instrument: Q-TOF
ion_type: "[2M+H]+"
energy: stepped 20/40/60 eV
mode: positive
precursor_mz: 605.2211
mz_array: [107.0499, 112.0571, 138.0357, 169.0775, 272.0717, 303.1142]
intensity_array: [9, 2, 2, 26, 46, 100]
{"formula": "C16H15FN2O3", "fragments": "303.1142 C16H16FN2O3+, 272.0717 C15H11FNO3+, 169.0775 C8H10FN2O+", "smiles": "CNC(=O)c1cc(NC(=O)Cc2cccc(O)c2)ccc1F"}
